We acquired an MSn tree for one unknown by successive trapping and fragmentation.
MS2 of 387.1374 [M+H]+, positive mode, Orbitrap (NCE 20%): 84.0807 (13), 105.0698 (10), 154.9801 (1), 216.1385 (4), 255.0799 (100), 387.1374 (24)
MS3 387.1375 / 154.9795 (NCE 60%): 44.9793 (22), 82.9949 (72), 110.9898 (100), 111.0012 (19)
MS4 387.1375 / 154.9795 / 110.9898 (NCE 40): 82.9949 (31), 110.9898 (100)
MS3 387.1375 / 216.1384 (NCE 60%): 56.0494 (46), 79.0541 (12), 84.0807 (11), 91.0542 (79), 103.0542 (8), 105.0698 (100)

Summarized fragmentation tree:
C20H23N2O4S+, minus C14H20N2O gives C6H3O3S+, minus CO2 gives C5H3OS+
C20H23N2O4S+, minus C6H5NO3S gives C14H18NO+
Molecular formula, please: C20H22N2O4S
Structure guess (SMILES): O=C(O)c1ccc(C(=O)NC2CCN(C(=O)CCc3ccccc3)CC2)s1
